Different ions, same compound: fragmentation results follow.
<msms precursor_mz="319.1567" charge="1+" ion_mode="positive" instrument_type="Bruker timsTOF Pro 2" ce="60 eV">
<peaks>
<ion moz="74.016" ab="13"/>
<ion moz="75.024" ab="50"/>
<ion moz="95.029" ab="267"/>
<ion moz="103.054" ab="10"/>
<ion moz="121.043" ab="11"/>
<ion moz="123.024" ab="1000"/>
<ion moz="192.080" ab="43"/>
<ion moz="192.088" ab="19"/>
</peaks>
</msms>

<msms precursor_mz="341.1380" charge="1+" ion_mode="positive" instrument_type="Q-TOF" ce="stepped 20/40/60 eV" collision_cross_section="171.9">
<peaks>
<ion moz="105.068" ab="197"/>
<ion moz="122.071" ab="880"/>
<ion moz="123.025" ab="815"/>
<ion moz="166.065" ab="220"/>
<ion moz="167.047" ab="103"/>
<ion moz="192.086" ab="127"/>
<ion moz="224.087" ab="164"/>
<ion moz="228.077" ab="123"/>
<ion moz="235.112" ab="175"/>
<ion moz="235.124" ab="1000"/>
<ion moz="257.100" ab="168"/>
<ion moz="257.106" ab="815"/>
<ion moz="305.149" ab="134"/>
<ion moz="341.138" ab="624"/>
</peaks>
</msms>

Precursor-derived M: 318.1494 from 319.1567 as [M+H]+; 318.1488 from 341.1380 as [M+Na]+.
What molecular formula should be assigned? C16H19FN4O2. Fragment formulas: from the [M+H]+ precursor, 123.024 C7H4FO+; 95.029 C6H4F+. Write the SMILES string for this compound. Cc1noc(C(C)N2CCN(C(=O)c3ccccc3F)CC2)n1.
